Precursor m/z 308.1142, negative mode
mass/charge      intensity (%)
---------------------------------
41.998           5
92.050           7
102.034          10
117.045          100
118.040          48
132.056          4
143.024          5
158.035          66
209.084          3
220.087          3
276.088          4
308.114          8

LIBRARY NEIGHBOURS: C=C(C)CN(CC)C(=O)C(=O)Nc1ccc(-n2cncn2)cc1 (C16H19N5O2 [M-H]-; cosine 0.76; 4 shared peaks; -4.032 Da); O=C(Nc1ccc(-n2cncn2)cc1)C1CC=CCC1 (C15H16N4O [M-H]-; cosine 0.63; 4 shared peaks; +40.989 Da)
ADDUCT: [M-H]-
NEUTRAL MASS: 309.1226
CANDIDATE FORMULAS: C13H19ClF3N3 (-1.6 ppm), C16H15N5O2 (-3.6 ppm), C9H20F4N3O2P (-4.7 ppm); 16 CHNOPSFCl formulas within 5 ppm
FORMULA: C16H15N5O2
FRAGMENTS: 158.035 C8H4N3O-; 118.040 C6H4N3-; 117.045 C7H5N2-
SMILES: COc1ccccc1C=NNC(=O)Cn1nc2ccccc2n1
INSTRUMENT: Orbitrap ID-X
COLLISION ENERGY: NCE 30
